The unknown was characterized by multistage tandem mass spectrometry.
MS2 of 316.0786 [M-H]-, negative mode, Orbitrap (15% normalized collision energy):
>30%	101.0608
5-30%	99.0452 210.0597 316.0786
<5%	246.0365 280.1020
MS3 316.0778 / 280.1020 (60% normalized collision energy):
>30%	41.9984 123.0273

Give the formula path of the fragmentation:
C14H19ClNO3S-, minus ClH gives C14H18NO3S-
Q: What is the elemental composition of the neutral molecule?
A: C14H20ClNO3S
Q: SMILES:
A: O=C(NCCCCc1ccc(Cl)s1)C(O)C1(O)CCC1
